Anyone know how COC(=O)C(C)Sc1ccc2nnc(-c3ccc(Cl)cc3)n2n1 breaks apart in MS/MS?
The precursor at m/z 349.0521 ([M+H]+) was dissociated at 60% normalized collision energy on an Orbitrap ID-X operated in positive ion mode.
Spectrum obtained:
+++, over 30% | 58.995, 91.021
++, 5 to 30% | 231.043
+, up to 5% | 46.995, 59.049, 60.003, 61.010, 119.016, 153.021
